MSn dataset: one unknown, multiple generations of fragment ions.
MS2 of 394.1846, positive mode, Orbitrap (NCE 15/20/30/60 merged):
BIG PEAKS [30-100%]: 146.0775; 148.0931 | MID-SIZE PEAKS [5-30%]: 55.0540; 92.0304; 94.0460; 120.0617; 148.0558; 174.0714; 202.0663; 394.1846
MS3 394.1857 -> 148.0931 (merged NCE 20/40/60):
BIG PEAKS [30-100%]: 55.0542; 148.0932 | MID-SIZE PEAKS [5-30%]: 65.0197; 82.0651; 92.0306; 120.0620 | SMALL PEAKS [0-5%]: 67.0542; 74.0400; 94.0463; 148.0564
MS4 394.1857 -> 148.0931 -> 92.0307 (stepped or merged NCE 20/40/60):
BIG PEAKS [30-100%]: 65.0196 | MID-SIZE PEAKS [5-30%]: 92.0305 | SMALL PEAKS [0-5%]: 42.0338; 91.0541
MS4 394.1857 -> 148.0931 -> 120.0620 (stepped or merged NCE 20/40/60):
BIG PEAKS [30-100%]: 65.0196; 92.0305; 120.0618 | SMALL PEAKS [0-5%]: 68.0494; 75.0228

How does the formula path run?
C19H23F3N5O+ -(C12H11FN4O)-> C7H12F2N+ -(C4H8)-> C3H4F2N+
C19H23F3N5O+ -(C12H11FN4O)-> C7H12F2N+ -(C2H4)-> C5H8F2N+
Note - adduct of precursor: [M+H]+. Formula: C19H22F3N5O. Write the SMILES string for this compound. O=C(NC1CCN(CC(F)F)CC1)c1nnn(-c2ccc(F)cc2)c1C1CC1.
